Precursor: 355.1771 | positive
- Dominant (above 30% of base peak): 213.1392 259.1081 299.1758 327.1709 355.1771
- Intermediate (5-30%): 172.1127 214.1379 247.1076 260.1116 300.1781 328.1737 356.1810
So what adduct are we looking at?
[M+H]+
Enter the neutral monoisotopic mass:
354.1692
Formula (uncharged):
C19H22N4O3
Parent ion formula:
C19H23N4O3+
Output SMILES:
c12ccccc1N(C(=O)c1cn(C3COCC3O)nn1)CC21CCCC1
Which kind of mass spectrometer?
Bruker timsTOF Pro 2
Which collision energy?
20 eV
CCS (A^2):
185.1
